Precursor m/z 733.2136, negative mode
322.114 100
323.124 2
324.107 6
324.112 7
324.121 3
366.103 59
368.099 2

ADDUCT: [2M-H]-
FORMULA: C17H19ClFN3O3
FRAGMENTS: 366.103 C17H18ClFN3O3-
INSTRUMENT: Bruker timsTOF Pro 2
COLLISION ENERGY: 20 eV
CCS: 255.8
